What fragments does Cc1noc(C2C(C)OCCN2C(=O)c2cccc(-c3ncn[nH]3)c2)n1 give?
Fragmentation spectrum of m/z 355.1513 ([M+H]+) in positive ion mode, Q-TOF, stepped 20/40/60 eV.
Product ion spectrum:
- ABUNDANT [30-100%]: 144.0561 172.0517
- LESS ABUNDANT [5-30%]: 90.0345 117.0453 271.1197
- LOW ABUNDANCE [0-5%]: 355.1520
CCS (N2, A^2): 181.4
